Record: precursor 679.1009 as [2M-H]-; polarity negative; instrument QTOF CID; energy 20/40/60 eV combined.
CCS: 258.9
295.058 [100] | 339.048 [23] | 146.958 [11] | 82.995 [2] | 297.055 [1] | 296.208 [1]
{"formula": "C14H16N2O4S2", "smiles": "O=S(=O)(c1csc(C(=O)O)c1)N(Cc1cccnc1)C(C)C"}
